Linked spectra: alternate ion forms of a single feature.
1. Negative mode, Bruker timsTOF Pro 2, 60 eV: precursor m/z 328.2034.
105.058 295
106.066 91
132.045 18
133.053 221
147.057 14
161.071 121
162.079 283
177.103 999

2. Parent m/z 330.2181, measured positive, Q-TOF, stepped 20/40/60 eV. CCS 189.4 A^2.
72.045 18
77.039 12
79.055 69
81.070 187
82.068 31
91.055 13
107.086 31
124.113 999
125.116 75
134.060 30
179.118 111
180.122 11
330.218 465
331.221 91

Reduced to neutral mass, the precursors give 329.2107 from 328.2034 as [M-H]-; 329.2108 from 330.2181 as [M+H]+.
Write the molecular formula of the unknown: C19H27N3O2. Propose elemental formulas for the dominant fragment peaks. from the [M+H]+ precursor, 179.118 C10H15N2O+, 124.113 C8H14N+, 107.086 C8H11+, 81.070 C6H9+, 79.055 C6H7+. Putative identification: N-[4-(dimethylcarbamoyl)-3-methylphenyl]-octahydro-1H-indole-2-carboxamide. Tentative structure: Cc1cc(NC(=O)C2CC3CCCCC3N2)ccc1C(=O)N(C)C.
